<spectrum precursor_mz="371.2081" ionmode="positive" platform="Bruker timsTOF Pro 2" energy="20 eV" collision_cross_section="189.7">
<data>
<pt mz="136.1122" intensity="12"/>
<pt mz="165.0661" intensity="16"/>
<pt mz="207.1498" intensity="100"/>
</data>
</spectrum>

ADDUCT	[M+H]+
NEUTRAL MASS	370.2005
FORMULA	C20H26N4O3
FRAGMENTS	207.1498 C12H19N2O+; 165.0661 C8H9N2O2+; 136.1122 C9H14N+
GROUPS	amide; urea; benzene ring; pyridine
SMILES	Cc1cc(C)c(NC(=O)CN(C)C(=O)Nc2c(C)ccn(C)c2=O)c(C)c1
NAME	2-{[(1,4-dimethyl-2-oxo-1,2-dihydropyridin-3-yl)carbamoyl](methyl)amino}-N-(2,4,6-trimethylphenyl)acetamide
